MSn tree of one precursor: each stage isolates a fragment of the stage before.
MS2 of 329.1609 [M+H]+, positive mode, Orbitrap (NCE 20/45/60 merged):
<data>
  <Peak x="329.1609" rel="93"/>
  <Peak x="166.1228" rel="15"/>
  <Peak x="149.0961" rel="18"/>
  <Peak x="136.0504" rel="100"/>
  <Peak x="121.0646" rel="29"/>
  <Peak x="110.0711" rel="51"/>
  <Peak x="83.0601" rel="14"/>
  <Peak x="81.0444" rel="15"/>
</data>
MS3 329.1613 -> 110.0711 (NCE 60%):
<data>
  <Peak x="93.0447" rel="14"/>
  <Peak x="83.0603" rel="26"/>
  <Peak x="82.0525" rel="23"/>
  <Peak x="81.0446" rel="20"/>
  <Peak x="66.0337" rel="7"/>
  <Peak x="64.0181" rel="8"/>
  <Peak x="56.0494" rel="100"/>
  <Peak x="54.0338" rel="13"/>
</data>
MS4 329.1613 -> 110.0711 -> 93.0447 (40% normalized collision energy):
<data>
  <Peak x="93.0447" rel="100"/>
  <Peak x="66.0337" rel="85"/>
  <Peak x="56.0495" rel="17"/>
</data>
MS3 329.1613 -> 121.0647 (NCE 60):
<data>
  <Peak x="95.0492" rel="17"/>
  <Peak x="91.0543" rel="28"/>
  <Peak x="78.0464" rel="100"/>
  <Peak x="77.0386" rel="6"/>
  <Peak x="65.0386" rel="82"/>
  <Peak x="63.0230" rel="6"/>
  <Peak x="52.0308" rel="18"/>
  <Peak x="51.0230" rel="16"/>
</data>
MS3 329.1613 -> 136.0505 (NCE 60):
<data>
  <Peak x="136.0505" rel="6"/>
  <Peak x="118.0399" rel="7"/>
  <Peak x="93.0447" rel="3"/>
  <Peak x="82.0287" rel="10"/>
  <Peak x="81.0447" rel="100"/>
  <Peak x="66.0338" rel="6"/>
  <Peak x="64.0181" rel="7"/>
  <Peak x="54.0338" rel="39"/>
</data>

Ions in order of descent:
C17H21N4O3+ -(C12H13NO3)-> C5H8N3+ -(H3N)-> C5H5N2+
C17H21N4O3+ -(C9H12N4O2)-> C8H9O+
C17H21N4O3+ -(C11H15NO2)-> C6H6N3O+
FORMULA	C17H20N4O3
SMILES	COc1cccc(CCCN2C(=O)NC(Cc3cnc[nH]3)C2=O)c1
